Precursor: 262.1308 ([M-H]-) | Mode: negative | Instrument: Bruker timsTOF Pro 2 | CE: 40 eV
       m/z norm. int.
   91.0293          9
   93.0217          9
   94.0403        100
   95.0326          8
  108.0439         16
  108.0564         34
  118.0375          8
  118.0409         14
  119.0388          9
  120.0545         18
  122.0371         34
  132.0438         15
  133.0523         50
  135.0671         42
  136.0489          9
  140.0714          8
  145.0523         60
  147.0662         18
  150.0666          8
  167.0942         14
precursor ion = C12H16N5O2-
fragments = 167.0942 C7H11N4O-; 145.0523 C7H5N4-; 135.0671 C6H7N4-; 133.0523 C6H5N4-; 122.0371 C5H4N3O-; 118.0409 C6H4N3-; 108.0564 C5H6N3-; 94.0403 C4H4N3-
formula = C12H17N5O2
groups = methoxy, tertiary amine, pyrrolidine
smiles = COC1CC(c2ncn[nH]2)N(Cc2cc(C)no2)C1
